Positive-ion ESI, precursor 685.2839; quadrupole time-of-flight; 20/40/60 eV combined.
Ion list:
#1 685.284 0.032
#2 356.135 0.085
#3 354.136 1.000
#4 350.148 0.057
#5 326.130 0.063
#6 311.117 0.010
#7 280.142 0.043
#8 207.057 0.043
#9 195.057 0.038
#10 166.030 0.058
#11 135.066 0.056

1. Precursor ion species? [2M+Na]+
2. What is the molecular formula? C16H21N5OS
3. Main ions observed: 354.136 C16H21N5NaOS+; 166.030 C6H9NNaOS+
4. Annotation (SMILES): Cc1cccc(C)c1-n1nnnc1CSC1CCCCNC1=O
5. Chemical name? 3-({[1-(2,6-dimethylphenyl)-1H-1,2,3,4-tetrazol-5-yl]methyl}sulfanyl)azepan-2-one
